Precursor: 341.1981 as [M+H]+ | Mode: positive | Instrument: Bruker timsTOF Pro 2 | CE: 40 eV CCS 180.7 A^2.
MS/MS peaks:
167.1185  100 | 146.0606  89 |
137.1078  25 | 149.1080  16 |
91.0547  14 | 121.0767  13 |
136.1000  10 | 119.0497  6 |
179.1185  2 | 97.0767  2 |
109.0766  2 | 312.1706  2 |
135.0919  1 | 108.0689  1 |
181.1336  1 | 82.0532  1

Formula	C19H24N4O2
Groups	methoxy, secondary amine, nitrile, benzene ring, imidazole
Smiles	CCn1ccnc1C1OCCC1CNCc1ccc(OC)c(C#N)c1
